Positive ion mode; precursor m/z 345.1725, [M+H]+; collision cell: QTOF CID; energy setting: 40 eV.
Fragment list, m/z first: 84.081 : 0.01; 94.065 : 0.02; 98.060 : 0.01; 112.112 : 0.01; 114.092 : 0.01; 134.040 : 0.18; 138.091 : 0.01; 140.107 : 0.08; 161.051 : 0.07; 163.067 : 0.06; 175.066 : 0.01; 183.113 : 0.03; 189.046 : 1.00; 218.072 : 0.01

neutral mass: 344.1649
precursor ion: C18H22FN4O2+
fragments: 189.046 C10H6FN2O+, 183.113 C9H15N2O2+, 163.067 C9H8FN2+, 161.051 C9H6FN2+, 140.107 C8H14NO+
formula: C18H21FN4O2
rdbe: 10
groups: amide, tertiary amine, benzene ring, morpholine, imidazole, aryl fluoride
smiles: O=C(NCC1CN(C2CC2)CCO1)c1cncn1-c1ccc(F)cc1
